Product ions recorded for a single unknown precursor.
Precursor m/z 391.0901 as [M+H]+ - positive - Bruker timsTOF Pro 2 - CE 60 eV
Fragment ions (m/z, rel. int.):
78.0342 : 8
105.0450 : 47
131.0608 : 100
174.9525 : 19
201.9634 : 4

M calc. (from [M+H]+): 391.0901 - 1.0073 = 390.0828 Da
formula_candidates=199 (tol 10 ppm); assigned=C17H18N4O3S2; error=+2.0 ppm; rdbe=11
Formulas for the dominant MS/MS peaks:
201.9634 C6H4NO3S2+, loss of C11H15N3
174.9525 C5H3O3S2+, loss of C12H16N4
131.0608 C8H7N2+, loss of C9H12N2O3S2
Fragment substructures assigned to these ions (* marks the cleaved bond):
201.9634 *CNC(=O)c1sccc1S(*)(=O)=O
174.9525 *C(=O)c1sccc1S(*)(=O)=O
131.0608 *Cc1cn2ccccc2n1
Spectrum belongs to N-({imidazo[1,2-a]pyridin-2-yl}methyl)-3-(pyrrolidine-1-sulfonyl)thiophene-2-carboxamide (C17H18N4O3S2); structure given as c1(S(=O)(=O)N2CCCC2)ccsc1C(=O)NCc1cn2ccccc2n1.
